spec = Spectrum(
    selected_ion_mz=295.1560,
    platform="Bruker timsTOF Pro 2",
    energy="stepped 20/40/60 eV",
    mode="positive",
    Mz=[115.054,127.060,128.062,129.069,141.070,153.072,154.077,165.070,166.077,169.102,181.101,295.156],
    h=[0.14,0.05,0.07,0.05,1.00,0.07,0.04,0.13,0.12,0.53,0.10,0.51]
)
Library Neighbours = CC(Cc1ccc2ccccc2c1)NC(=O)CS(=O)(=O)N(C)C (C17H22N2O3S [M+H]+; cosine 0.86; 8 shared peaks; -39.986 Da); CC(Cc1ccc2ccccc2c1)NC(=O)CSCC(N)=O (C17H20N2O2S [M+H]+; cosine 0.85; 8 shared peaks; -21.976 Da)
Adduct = [M+H]+
Formula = C17H18N4O
Precursor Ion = C17H19N4O+
Groups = amide; benzene ring
Smiles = CC(Cc1ccc2ccccc2c1)NC(=O)Cn1cncn1
